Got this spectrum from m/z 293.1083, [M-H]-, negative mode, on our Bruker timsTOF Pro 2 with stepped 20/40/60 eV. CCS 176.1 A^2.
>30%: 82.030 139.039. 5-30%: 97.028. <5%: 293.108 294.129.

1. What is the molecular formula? C13H18N4O2S
2. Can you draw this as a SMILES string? Cc1cc(NC(=O)NC(C)(C)c2nc(C)c(C)s2)no1
